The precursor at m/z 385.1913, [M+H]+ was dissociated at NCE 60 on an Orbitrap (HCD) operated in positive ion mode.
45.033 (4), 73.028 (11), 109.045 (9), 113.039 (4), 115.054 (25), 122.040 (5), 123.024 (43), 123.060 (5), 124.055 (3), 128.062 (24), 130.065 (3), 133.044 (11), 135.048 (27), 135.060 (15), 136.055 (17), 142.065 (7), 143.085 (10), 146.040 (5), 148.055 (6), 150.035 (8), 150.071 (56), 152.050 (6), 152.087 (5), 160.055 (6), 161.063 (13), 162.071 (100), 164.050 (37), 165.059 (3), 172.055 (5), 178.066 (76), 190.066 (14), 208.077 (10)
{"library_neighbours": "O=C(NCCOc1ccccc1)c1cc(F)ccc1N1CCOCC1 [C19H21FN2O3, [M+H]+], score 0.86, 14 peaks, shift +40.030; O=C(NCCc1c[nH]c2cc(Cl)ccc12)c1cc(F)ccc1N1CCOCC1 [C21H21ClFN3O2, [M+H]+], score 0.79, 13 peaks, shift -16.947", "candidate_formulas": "C14H26F6N2O3 (-1.9 ppm), C22H25FN2O3 (-2.3 ppm), C16H30ClFN2O5 (+3.4 ppm); 41 CHNOPSFCl formulas within 5 ppm", "formula": "C22H25FN2O3", "fragments": "178.066 C10H9FNO+, 164.050 C9H7FNO+, 162.071 C10H9FN+, 150.071 C9H9FN+, 123.024 C7H4FO+", "smiles": "c1cc(F)cc(C(=O)NCC2(C(O)c3ccccc3)CC2)c1N1CCOCC1"}
